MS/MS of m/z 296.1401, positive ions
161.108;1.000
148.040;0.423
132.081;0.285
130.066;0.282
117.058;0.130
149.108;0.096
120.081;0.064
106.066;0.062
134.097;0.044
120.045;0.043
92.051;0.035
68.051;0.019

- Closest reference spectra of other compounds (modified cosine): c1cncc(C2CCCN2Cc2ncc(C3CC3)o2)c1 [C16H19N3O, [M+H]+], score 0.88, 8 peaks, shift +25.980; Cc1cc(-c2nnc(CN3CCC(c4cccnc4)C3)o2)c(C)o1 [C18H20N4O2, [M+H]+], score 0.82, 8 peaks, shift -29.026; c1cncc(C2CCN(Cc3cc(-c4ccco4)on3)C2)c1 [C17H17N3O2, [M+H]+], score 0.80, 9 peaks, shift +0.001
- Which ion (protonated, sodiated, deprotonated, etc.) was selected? [M+H]+
- Molecular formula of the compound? C17H17N3O2
- Rings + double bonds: 11
- Propose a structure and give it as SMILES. Oc1ccc2nc(CN3CCC(c4cccnc4)C3)oc2c1
- Instrument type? Bruker timsTOF Pro 2
- Which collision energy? 40 eV
- Collision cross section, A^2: 173.6
